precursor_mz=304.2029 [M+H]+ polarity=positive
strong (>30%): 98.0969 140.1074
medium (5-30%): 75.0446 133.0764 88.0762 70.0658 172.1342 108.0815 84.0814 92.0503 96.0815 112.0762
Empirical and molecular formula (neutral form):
C17H25N3O2
Give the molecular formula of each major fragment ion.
172.1342 C9H18NO2+, 140.1074 C8H14NO+, 133.0764 C8H9N2+, 108.0815 C7H10N+, 98.0969 C6H12N+, 88.0762 C4H10NO+, 75.0446 C3H7O2+, 70.0658 C4H8N+
Tentative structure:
COC(CN1CCCCC1c1nc2ccccc2n1C)OC
Instrument:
Bruker timsTOF Pro 2
Collision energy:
60 eV
